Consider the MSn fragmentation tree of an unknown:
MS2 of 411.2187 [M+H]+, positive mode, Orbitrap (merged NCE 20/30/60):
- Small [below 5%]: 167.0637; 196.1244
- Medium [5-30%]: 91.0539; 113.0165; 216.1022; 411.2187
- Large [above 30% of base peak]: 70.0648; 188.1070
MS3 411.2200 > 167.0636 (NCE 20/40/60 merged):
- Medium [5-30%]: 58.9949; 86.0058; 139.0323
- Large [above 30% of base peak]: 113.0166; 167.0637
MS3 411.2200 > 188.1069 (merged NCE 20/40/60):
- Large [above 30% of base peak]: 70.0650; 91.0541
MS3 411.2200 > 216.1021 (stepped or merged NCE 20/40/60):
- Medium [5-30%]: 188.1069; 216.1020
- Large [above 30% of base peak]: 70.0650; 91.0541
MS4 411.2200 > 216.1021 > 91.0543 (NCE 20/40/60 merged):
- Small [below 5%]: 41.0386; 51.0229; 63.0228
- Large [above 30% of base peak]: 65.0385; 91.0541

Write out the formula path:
C23H28FN4O2+ -(C11H14FN3O)-> C12H14NO+
C23H28FN4O2+ -(C10H14FN3)-> C13H14NO2+ -(C6H7NO2)-> C7H7+
Molecular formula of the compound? C23H27FN4O2
Resolved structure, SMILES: O=C(C1CCCN1C(=O)Cc1ccccc1)N1CCCN(c2ncccc2F)CC1
